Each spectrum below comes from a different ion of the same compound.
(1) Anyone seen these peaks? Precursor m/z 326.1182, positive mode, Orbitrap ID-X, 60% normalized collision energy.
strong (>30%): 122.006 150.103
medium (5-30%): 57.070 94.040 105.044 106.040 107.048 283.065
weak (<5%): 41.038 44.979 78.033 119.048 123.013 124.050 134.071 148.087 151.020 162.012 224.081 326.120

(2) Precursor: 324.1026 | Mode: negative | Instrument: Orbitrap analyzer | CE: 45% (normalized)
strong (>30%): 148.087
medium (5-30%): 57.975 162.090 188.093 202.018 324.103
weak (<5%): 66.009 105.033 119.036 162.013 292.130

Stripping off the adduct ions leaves 325.1109 from 326.1182 as [M+H]+; 325.1099 from 324.1026 as [M-H]-.
Question: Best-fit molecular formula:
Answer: C15H15N7S
Question: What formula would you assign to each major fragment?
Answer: from the [M+H]+ precursor, 283.065 C12H9N7S+, 105.044 C6H5N2+, 57.070 C4H9+
Question: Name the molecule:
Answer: 3-(3-isobutyl-1H-pyrazol-5-yl)-6-(4-pyridinyl)[1,2,4]triazolo[3,4-b][1,3,4]thiadiazole
Question: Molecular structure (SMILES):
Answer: CC(C)Cc1cc(-c2nnc3sc(-c4ccncc4)nn23)n[nH]1
